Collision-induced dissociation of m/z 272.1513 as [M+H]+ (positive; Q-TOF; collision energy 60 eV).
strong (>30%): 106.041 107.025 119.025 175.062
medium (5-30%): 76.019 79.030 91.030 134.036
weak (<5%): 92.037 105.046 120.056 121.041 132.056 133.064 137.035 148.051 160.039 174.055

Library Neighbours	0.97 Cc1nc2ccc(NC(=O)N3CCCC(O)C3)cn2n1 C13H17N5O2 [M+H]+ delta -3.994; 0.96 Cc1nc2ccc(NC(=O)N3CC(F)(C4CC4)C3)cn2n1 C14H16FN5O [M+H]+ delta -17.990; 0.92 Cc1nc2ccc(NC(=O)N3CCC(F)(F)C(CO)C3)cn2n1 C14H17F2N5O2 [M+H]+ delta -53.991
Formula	C14H17N5O
Fragments	175.062 C8H7N4O+, 132.056 C7H6N3+, 91.030 C5H3N2+, 79.030 C4H3N2+, 76.019 C5H2N+
Rdbe	9
Name	N-{2-methyl-[1,2,4]triazolo[1,5-a]pyridin-6-yl}-1-azaspiro[3.3]heptane-1-carboxamide
Smiles	Cc1nc2ccc(NC(=O)N3CCC34CCC4)cn2n1
